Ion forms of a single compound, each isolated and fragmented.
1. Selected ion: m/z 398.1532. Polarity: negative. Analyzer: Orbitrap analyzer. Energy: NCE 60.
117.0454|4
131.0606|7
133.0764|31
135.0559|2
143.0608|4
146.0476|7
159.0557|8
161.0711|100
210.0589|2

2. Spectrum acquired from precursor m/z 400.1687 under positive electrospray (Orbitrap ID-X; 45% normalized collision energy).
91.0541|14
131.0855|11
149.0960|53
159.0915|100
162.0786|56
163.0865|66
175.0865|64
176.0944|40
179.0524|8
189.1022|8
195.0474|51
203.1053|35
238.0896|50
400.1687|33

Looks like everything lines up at 399.1605 from 398.1532 as [M-H]-, 399.1614 from 400.1687 as [M+H]+ neutral.
1. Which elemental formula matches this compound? C21H25N3O3S
2. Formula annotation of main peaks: from the [M-H]- precursor, 161.0711 C9H9N2O-, 159.0557 C9H7N2O-, 146.0476 C8H6N2O-, 133.0764 C8H9N2-, 131.0606 C8H7N2-
3. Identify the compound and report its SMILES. Cc1nn(CCNS(=O)(=O)c2ccc3c(c2)CCCC3)c(C)c1-c1ccco1
